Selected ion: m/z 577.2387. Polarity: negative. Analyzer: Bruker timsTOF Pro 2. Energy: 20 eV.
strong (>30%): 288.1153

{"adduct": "[2M-H]-", "neutral_mass": "289.1227", "formula": "C15H16FN3O2", "fragments": "288.1153 C15H15FN3O2-"}
